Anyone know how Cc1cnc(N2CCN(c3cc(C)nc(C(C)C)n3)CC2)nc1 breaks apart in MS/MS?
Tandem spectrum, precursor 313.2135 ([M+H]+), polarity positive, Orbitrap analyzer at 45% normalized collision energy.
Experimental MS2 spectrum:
Large, >30%:
162.1026 [C9H12N3+], 178.1340 [C10H16N3+]
Medium, 5-30%:
313.2135 [C17H25N6+], 136.0869 [C7H10N3+]
Small, <5%:
151.1230, 163.0976 [C8H11N4+], 147.0790 [C8H9N3+], 137.0947 [C7H11N3+], 163.1108 [C9H13N3+], 111.0552, 150.1150
